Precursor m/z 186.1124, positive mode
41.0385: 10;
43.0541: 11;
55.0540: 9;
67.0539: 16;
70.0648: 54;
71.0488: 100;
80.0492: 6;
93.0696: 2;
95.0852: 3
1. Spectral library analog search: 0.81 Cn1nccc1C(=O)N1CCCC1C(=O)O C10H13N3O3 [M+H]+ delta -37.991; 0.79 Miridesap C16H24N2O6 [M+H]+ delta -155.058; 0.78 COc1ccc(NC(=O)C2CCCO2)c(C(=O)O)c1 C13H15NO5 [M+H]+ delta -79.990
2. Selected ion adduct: [M+H]+
3. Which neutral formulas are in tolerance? C9H15NO3 (-0.4 ppm)
4. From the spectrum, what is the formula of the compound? C9H15NO3
5. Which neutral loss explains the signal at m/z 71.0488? C5H9NO2
6. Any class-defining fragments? 70.0648 = pyrrolinium (proline/pyrrolidine immonium)
7. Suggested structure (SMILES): O=C(O)C1NCCC1C1CCCO1
8. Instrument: Orbitrap ID-X
9. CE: 60% (normalized)
